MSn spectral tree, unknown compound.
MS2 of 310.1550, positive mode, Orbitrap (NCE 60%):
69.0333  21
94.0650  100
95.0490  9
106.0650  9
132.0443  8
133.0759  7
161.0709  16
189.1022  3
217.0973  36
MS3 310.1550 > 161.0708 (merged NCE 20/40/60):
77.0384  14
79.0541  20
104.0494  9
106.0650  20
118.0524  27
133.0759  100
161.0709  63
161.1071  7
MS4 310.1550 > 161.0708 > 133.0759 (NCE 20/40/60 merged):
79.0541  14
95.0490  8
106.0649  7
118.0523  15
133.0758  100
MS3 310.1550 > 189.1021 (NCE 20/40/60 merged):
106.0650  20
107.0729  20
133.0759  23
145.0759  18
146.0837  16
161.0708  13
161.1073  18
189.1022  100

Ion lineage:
C18H20N3O2+ -(C9H11NO)-> C9H9N2O+ -(CO)-> C8H9N2+
C18H20N3O2+ -(C7H7NO)-> C11H13N2O+
{"adduct": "[M+H]+", "formula": "C18H19N3O2", "smiles": "Cc1ccc(NC(=O)Nc2ccccc2)cc1N1CCCC1=O"}
